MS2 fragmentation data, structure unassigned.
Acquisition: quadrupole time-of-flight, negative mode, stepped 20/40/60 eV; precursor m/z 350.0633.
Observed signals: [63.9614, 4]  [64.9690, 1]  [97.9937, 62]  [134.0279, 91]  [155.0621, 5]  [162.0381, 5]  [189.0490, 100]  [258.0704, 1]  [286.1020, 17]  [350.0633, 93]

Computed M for [M-H]-: 350.0633 + 1.0073 = 351.0706
Exam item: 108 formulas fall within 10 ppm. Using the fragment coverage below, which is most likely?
C9H18N7O2PS2 +1.4 ppm, 100%
C12H15F2N3O5S +1.5 ppm, 100%
C15H17N3O3S2 -1.6 ppm, 100%
C9H16F3N3O6S -1.8 ppm, 100%
C17H18ClNO3S +2.8 ppm, 100%
Fragment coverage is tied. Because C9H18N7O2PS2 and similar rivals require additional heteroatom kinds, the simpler C15H17N3O3S2 is chosen (-1.6 ppm; RDBE 9).
So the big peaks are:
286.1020 C15H16N3OS-, loss of sulfur dioxide (O2S)
189.0490 C10H9N2S-, loss of C5H7NO3S
134.0279 C4H8NO2S-, loss of C11H8N2OS
63.9614 O2S-, loss of C15H16N3OS
Annotation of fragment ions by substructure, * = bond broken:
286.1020 *CCN(CC*)C(=O)Nc1ncc(Cc2ccccc2)s1
189.0490 *Nc1ncc(Cc2ccccc2)s1
134.0279 *N1CCS(=O)(=O)CC1
Conclusion: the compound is O=C(Nc1ncc(Cc2ccccc2)s1)N1CCS(=O)(=O)CC1, formula C15H17N3O3S2.
